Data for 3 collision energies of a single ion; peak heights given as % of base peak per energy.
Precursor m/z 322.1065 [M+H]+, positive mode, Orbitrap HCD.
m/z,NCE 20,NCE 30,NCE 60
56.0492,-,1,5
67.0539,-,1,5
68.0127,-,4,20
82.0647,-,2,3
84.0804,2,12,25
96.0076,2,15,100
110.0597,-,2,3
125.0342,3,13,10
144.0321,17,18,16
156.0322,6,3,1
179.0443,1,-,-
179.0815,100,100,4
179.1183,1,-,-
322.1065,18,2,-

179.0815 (C9H11N2O2+) dominates at low energy and 96.0076 (C4H2NO2+) at high energy.
Determine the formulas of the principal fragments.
179.0815 C9H11N2O2+; 144.0321 C5H7ClN3+; 125.0342 C5H5N2O2+; 96.0076 C4H2NO2+; 84.0804 C5H10N+; 68.0127 C3H2NO+
Anyone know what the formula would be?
C14H16ClN5O2
Resolved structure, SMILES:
CN(c1ncc(Cl)cn1)C1CCN(C(=O)c2ccno2)CC1
Name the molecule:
5-chloro-N-methyl-N-[1-(1,2-oxazole-5-carbonyl)piperidin-4-yl]pyrimidin-2-amine
